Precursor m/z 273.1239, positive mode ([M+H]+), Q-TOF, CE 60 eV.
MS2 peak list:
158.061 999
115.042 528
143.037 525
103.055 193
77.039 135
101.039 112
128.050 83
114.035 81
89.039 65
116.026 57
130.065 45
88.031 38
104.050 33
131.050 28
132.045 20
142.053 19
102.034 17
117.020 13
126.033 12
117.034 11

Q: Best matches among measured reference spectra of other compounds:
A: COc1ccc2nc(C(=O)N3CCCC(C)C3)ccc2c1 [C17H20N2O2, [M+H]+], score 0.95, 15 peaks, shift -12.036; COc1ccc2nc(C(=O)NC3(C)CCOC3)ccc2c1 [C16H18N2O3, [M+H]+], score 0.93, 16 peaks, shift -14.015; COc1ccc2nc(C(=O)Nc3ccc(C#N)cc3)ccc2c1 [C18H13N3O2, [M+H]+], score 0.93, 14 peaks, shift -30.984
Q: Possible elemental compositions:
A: C15H16N2O3 (+2.0 ppm), C10H17ClN6O (+5.1 ppm), C10H16F4N2O2 (+6.7 ppm); 27 CHNOPSFCl formulas within 10 ppm
Q: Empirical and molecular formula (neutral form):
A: C15H16N2O3
Q: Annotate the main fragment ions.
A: 158.061 C10H8NO+, 143.037 C9H5NO+, 128.050 C9H6N+, 115.042 C8H5N+, 77.039 C6H5+
Q: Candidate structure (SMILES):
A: c12ccc(C(=O)NC3CC(O)C3)nc1ccc(OC)c2
